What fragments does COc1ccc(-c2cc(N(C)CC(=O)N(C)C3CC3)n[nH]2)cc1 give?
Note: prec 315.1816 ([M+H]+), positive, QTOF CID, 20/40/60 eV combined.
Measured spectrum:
>30%	216.114 [C12H14N3O+]
5-30%	173.093, 201.090, 244.109 [C13H14N3O2+]
<5%	174.091, 315.182 [C17H23N4O2+]
